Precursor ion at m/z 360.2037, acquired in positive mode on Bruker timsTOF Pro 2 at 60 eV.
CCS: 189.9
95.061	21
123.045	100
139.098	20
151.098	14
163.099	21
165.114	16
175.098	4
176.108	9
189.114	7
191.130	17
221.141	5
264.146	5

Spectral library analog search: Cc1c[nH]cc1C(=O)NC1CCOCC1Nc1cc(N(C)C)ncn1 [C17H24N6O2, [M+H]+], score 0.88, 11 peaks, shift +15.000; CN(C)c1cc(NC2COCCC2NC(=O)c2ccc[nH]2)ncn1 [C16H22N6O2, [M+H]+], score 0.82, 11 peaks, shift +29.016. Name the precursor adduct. [M+H]+. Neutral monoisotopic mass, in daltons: 359.1957. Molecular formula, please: C18H25N5O3. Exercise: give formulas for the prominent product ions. 191.130 C10H15N4+, 163.099 C8H11N4+, 139.098 C6H11N4+, 123.045 C7H7O2+, 95.061 C5H7N2+. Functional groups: amide, furan, pyrimidine. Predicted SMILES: Cc1cc(C)c(C(=O)NC2CCOCC2Nc2cc(N(C)C)ncn2)o1. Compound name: N-[(3S,4S)-3-{[6-(dimethylamino)pyrimidin-4-yl]amino}oxan-4-yl]-3,5-dimethylfuran-2-carboxamide.
